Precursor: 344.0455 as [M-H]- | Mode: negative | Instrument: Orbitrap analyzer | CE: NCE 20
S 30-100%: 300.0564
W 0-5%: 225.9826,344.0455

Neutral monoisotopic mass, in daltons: 345.0535. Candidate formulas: C15H17Cl2NO4 (-2.0 ppm), C11H9F2N5O6 (+2.0 ppm), C7H16F4N3O4PS (-2.2 ppm), C15H12N3O5P (+3.8 ppm), C7H13F5N3O5P (+4.3 ppm); 50 CHNOPSFCl formulas within 5 ppm. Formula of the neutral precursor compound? C15H17Cl2NO4. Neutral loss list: CO2 (carbon dioxide) to 300.0564. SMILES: c12cc(Cl)c(C(=O)O)c(Cl)c1CCN(C(=O)OC(C)(C)C)C2.
